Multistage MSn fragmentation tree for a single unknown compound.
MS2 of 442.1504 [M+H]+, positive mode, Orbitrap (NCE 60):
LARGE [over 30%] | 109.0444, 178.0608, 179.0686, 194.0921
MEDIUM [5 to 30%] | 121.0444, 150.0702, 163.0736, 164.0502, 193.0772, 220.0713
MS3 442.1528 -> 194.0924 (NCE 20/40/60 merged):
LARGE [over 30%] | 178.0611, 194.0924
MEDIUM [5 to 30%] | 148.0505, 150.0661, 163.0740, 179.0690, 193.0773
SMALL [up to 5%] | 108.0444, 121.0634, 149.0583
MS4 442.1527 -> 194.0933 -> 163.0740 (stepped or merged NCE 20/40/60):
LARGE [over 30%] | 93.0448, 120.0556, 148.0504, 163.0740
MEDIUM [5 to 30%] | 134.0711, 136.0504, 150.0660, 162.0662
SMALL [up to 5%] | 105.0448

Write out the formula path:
C21H21FN5O5+ -(C12H9FN2O3)-> C9H12N3O2+
From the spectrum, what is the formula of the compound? C21H20FN5O5. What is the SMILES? COc1cc2nc(NC(=O)CN3C(=O)NC(C)(c4ccc(F)cc4)C3=O)[nH]c2cc1OC.
